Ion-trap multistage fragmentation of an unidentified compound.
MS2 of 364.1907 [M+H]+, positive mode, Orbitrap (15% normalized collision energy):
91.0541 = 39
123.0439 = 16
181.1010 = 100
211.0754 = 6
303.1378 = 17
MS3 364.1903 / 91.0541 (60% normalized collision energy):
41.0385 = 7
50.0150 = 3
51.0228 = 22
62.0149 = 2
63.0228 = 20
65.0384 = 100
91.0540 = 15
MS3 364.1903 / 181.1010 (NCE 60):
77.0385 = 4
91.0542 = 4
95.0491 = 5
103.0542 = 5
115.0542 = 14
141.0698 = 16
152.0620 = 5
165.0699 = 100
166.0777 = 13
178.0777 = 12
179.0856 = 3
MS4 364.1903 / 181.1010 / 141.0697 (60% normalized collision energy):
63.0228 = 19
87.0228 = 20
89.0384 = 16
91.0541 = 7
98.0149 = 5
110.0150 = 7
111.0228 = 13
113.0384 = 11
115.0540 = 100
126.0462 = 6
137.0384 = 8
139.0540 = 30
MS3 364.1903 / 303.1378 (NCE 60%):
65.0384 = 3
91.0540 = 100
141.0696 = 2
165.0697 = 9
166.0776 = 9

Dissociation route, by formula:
C23H26NO3+, minus C16H19NO3 gives C7H7+
C23H26NO3+, minus C9H13NO3 gives C14H13+, minus C3H4 gives C11H9+
C23H26NO3+, minus C2H7NO gives C21H19O2+
formula	C23H25NO3
smiles	OCCNCc1ccc(OCc2ccccc2)c(OCc2ccccc2)c1
